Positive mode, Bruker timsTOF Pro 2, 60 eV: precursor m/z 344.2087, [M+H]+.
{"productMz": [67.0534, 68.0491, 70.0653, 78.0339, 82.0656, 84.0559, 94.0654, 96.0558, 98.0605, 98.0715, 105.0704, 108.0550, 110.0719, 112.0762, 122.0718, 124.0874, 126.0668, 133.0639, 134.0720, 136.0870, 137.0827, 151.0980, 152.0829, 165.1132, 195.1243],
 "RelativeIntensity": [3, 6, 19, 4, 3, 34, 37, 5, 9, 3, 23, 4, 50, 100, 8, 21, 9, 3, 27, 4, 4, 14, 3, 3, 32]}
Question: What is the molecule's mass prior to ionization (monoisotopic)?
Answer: 343.2008
Question: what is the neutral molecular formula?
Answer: C18H25N5O2
Question: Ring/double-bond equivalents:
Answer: 9
Question: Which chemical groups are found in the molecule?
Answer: amide; tertiary amine; benzene ring; morpholine
Question: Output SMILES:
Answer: Cc1n[nH]c(C2CN(C(C)C(=O)NCCc3ccccc3)CCO2)n1
